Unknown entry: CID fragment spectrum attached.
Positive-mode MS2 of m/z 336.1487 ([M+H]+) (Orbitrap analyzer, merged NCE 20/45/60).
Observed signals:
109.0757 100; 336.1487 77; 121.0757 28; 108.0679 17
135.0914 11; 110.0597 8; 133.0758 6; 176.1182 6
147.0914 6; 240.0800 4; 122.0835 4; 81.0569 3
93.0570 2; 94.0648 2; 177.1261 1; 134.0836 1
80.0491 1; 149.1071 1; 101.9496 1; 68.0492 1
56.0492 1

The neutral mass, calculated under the [M+H]+ assumption, is 336.1487 - 1.0073 = 335.1414 Da.
Elemental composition C15H21N5O2S (-0.5 ppm, RDBE 8), picked from 23 formulas within 5 ppm.
Sub-formulas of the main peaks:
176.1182 C10H14N3+, loss of C5H8N2O2S
147.0914 C9H11N2+, loss of C6H11N3O2S
135.0914 C8H11N2+, loss of C7H11N3O2S
133.0758 C8H9N2+, loss of C7H13N3O2S
121.0757 C7H9N2+, loss of C8H13N3O2S
109.0757 C6H9N2+, loss of C9H13N3O2S
108.0679 C6H8N2+, loss of C9H14N3O2S
Our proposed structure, Cn1ncc(C)c1S(=O)(=O)N1CCN(c2cc(C)ccn2)CC1, matches the formula C15H21N5O2S.
